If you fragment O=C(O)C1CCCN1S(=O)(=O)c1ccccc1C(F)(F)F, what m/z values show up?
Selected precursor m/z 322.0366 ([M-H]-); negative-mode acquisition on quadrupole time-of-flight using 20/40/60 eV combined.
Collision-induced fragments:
145.027  100 (C7H4F3-), 161.022  3, 208.989  56 (C7H4F3O2S-), 322.038  13 (C12H11F3NO4S-)
Collision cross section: 162.9
